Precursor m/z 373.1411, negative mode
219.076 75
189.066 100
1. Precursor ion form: [M+HCOO]-
2. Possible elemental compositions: C18H26ClFS (+0.4 ppm), C11H26ClN4O3P (-0.6 ppm), C9H22FN6O4P (+1.5 ppm), C15H21FN2O5 (-1.7 ppm), C18H20N2O4 (+1.8 ppm); 23 CHNOPSFCl formulas within 5 ppm
3. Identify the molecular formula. C18H20N2O4
4. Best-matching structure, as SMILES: O=C(NC(CO)C(=O)NCc1ccccc1)OCc1ccccc1
5. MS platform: Orbitrap ID-X
6. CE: NCE 15
